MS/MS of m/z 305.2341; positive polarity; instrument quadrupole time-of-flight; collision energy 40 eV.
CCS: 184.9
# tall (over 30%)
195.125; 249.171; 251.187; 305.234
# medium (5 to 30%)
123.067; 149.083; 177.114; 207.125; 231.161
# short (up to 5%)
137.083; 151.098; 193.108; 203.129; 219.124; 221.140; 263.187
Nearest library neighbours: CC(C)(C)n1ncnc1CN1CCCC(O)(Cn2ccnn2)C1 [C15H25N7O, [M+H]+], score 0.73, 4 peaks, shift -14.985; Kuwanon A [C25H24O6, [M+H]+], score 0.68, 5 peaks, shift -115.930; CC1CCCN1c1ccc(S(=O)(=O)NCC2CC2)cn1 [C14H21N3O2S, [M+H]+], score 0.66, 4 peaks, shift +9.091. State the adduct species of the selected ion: [M+H]+. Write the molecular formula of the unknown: C17H28N4O. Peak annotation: 251.187 C13H23N4O+; 249.171 C13H21N4O+; 207.125 C10H15N4O+; 195.125 C9H15N4O+; 177.114 C9H13N4+. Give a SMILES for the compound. CC(C)(C)OC1CCN(c2cc(NCC3CC3)ncn2)CC1.
